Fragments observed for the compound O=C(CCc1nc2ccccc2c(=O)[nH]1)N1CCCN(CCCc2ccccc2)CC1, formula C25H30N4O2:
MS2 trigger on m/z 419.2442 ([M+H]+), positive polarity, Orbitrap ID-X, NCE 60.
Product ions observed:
DOMINANT (over 30%)	173.0707 [C10H9N2O+],201.0655 [C11H9N2O2+]
INTERMEDIATE (5 to 30%)	58.0649 [C3H8N+],72.0804 [C4H10N+],87.0913,219.1855 [C14H23N2+]
MINOR (up to 5%)	44.0493 [C2H6N+],91.0539 [C7H7+]
